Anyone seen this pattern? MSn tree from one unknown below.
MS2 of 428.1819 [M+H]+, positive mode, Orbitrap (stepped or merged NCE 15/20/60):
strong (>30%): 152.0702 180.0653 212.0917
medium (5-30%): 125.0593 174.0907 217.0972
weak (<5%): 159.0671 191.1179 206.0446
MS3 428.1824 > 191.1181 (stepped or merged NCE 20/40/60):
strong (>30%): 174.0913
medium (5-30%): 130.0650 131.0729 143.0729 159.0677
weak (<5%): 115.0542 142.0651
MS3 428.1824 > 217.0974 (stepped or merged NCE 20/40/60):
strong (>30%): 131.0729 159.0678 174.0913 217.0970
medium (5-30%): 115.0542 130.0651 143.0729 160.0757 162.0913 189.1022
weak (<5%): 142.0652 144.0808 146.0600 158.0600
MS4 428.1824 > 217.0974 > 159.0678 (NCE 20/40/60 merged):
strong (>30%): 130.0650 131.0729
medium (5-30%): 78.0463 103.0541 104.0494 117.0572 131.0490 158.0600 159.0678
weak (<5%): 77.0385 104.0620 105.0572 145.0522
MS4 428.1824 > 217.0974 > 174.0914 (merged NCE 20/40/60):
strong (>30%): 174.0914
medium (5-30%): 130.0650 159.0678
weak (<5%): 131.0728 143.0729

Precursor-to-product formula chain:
C22H26N3O6+ -(C11H11NO5)-> C11H15N2O+
C22H26N3O6+ -(C10H13NO4)-> C12H13N2O2+ -(C2H4NO)-> C10H9NO+
C22H26N3O6+ -(C10H13NO4)-> C12H13N2O2+ -(CHNO)-> C11H12NO+
State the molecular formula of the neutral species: C22H25N3O6
Give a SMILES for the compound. COC(=O)c1cc(OC)c(OC)cc1NC(=O)NCCc1c[nH]c2ccc(OC)cc12
